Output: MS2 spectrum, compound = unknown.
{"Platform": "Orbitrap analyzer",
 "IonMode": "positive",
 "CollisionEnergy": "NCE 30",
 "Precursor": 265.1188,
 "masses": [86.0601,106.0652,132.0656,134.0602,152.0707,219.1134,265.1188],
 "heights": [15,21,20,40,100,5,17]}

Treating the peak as [M+H]+ leaves a neutral of 265.1188 - 1.0073 = 264.1115 Da.
Of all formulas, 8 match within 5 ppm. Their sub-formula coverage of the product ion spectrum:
C13H16N2O4 +2.0 ppm, 100%
C10H17FN2O5 -2.4 ppm, 18%
C11H18F2N2OS +2.8 ppm, 18%
In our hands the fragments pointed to C13H16N2O4: +2.0 ppm, RDBE 7.
The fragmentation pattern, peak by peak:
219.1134 C12H15N2O2+, loss of formic acid (or H2O + CO) (CH2O2)
152.0707 C8H10NO2+, loss of C5H7NO2
134.0602 C8H8NO+, loss of C5H9NO3
132.0656 C5H10NO3+, loss of C8H7NO
106.0652 C7H8N+, loss of C6H9NO4
86.0601 C4H8NO+, loss of C9H9NO3
Explained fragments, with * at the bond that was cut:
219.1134 *C1COCCN1C(=O)CCc1cccnc1
134.0602 *C(=O)CCc1cccnc1
132.0656 *N1CCOCC1C(=O)O
106.0652 *CCc1cccnc1
The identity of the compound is O=C(O)C1COCCN1C(=O)CCc1cccnc1, formula C13H16N2O4.
